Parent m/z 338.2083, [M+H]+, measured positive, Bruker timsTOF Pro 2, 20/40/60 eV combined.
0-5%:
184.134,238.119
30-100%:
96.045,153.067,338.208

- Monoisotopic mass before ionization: 337.2002
- PRECURSOR_FORMULA: C17H28N3O4+
- Main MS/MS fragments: 238.119 C11H16N3O3+, 153.067 C7H9N2O2+, 96.045 C5H6NO+
- Looking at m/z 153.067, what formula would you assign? C7H9N2O2+
- Seeing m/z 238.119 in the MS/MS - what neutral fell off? C6H12O
- What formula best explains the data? C17H27N3O4
- Double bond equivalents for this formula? 6
- Functional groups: methoxy, tertiary amine, morpholine, pyrimidine
- Connectivity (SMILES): O(C)C1CCCC1C1COCCN1Cc1cn(C)c(=O)n(C)c1=O
